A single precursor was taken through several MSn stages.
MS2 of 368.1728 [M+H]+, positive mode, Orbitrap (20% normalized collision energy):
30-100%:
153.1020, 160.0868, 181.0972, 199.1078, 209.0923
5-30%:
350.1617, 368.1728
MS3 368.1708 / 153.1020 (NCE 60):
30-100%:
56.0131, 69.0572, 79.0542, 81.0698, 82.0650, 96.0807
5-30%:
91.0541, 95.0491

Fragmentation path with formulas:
C19H22N5O3+, minus C11H9N3O2 gives C8H13N2O+
{"formula": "C19H21N5O3", "smiles": "O=C(CN1C(=O)NC2(CCCCC2)C1=O)Nc1cccc(-c2cn[nH]c2)c1"}
